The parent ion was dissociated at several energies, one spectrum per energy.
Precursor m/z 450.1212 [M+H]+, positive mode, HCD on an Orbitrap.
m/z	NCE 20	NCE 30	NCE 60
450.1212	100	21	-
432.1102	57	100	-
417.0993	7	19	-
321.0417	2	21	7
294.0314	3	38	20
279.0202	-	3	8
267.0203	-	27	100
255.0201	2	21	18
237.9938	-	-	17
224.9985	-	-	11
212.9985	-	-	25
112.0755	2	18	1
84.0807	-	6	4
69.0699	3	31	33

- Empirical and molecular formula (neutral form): C19H21Cl2N7O2
- Inferred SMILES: c1(Nc2ccc(Cl)cc2)nc(Nc2cnn(CCCCCC(=O)NO)c2)ncc1Cl
- Any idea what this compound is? JAK/HDAC-IN-1
